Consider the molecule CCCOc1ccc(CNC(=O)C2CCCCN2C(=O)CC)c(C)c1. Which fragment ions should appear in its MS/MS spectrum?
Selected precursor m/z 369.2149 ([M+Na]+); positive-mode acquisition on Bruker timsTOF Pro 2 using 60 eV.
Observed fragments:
m/z: 77.0386; Int: 9 "C6H5+"
m/z: 84.0805; Int: 5 "C5H10N+"
m/z: 91.0527; Int: 9
m/z: 103.0547; Int: 7 "C8H7+"
m/z: 121.0648; Int: 100 "C8H9O+"
m/z: 142.0756; Int: 3
m/z: 143.0858; Int: 2 "C11H11+"
m/z: 188.0934; Int: 2
